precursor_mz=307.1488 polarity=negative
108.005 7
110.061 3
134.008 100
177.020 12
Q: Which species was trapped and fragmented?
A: [M-H]-
Q: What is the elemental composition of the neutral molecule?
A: C16H24N2O2S
Q: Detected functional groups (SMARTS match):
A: alcohol, urea, thioether, benzene ring, piperidine
Q: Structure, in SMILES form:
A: CCSc1ccc(C(C)NC(=O)N2CCCC(O)C2)cc1
Q: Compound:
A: N-{1-[4-(ethylsulfanyl)phenyl]ethyl}-3-hydroxypiperidine-1-carboxamide
Q: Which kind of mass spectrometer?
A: Bruker timsTOF Pro 2
Q: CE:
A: 40 eV
Q: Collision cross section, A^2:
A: 179.5
